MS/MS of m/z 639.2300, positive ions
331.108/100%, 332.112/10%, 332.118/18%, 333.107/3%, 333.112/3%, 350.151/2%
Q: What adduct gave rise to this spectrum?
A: [2M+Na]+
Q: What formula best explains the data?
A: C15H20N2O3S
Q: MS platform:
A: Bruker timsTOF Pro 2
Q: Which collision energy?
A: 20 eV
Q: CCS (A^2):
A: 235.1
